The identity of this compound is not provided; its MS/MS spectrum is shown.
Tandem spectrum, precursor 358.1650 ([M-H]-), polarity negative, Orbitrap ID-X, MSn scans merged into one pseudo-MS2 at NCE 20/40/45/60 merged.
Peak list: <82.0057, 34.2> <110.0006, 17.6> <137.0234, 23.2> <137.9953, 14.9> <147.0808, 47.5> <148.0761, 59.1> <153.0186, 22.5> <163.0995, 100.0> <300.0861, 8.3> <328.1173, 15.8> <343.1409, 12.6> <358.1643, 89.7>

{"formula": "C20H25NO5", "smiles": "COc1cc(C(=O)Nc2cc(C)c(O)cc2C(C)C)cc(OC)c1OC"}
